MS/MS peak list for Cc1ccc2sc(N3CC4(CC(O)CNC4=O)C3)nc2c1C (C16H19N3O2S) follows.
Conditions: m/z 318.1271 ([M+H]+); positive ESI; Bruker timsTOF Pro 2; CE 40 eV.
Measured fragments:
81.0347 (3, C5H5O+), 110.0606 (6, C6H8NO+), 128.0712 (11, C6H10NO2+), 152.0538 (6), 164.0537 (13, C9H10NS+), 179.0646 (5, C9H11N2S+), 191.0647 (100, C10H11N2S+), 318.1279 (5, C16H20N3O2S+)
